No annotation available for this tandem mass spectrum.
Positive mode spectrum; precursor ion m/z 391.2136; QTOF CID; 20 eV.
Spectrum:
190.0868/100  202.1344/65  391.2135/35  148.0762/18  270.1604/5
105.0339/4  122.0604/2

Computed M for [M+H]+: 391.2136 - 1.0073 = 390.2063
Got 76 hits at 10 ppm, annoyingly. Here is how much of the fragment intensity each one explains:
C16H26N10S +0.2 ppm, 100%
C23H26N4O2 +1.9 ppm, 100%
C18H27ClN8 +4.1 ppm, 100%
On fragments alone C23H26N4O2 and C16H26N10S are a draw. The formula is C23H26N4O2 (+1.9 ppm, RDBE 13).
Key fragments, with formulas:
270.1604 C16H20N3O+, loss of C7H7NO
202.1344 C12H16N3+, loss of C11H11NO2
190.0868 C11H12NO2+, loss of C12H15N3
148.0762 C9H10NO+, loss of C14H17N3O
105.0339 C7H5O+, loss of C16H22N4O; benzoyl
Substructures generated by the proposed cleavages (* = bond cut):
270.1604 *C(C)CC(=O)N1CCN(Cc2ccc(C#N)cc2)CC1
202.1344 *N1CCN(Cc2ccc(C#N)cc2)CC1
190.0868 *C(=O)CC(C)NC(=O)c1ccccc1
148.0762 *C(C)NC(=O)c1ccccc1
Solution: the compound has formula C23H26N4O2 and SMILES CC(CC(=O)N1CCN(Cc2ccc(C#N)cc2)CC1)NC(=O)c1ccccc1.
